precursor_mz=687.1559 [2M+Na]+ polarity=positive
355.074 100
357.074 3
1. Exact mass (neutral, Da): 332.0831
2. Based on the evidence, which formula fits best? C16H16N2O4S
3. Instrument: Bruker timsTOF Pro 2
4. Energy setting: 40 eV
5. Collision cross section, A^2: 231.6
